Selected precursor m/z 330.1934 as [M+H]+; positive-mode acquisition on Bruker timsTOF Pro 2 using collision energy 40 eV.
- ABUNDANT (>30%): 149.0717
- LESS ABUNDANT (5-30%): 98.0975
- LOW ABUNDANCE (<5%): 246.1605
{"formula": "C17H23N5O2", "fragments": "149.0717 C8H9N2O+; 98.0975 C6H12N+", "name": "3-[2-(5-methyl-1,2,4-oxadiazol-3-yl)azepane-1-carbonyl]-4,5,6,7-tetrahydro-2H-indazole", "smiles": "Cc1nc(C2CCCCCN2C(=O)c2[nH]nc3c2CCCC3)no1"}
